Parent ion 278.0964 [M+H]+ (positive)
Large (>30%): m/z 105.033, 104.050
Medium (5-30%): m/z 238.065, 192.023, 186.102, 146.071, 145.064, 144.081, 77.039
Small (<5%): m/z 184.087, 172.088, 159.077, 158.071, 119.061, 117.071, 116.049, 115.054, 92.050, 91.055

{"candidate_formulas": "C7H14F3N3O5 (+2.1 ppm), C13H15N3O2S (+2.3 ppm), C8H16ClN7S (+5.3 ppm); 31 CHNOPSFCl formulas within 10 ppm", "formula": "C13H15N3O2S", "fragments": "238.065 C10H12N3O2S+, 146.071 C8H8N3+, 77.039 C6H5+", "rdbe": "8", "smiles": "C=CCn1c(-c2ccccc2)nnc1S(=O)(=O)CC", "name": "3-(ethanesulfonyl)-5-phenyl-4-(prop-2-en-1-yl)-4H-1,2,4-triazole", "instrument": "Bruker timsTOF Pro 2", "collision_energy": "40 eV", "ccs": "159.0"}
